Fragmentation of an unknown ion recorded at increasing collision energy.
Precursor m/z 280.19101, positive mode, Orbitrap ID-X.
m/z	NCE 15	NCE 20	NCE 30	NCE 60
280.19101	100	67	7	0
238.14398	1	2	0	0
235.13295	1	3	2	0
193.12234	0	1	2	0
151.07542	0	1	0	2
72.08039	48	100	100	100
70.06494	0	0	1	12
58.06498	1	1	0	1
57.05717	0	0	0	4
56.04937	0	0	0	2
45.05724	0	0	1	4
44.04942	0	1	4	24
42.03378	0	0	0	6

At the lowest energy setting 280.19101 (C16H26NO3+) is the base peak; at the highest, 72.08039 (C4H10N+) is.
1. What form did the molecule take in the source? [M+H]+
2. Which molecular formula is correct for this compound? C16H25NO3
3. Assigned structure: CC(=O)Oc1cc(C(C)C)c(OCCN(C)C)cc1C
4. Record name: Moxisylyte
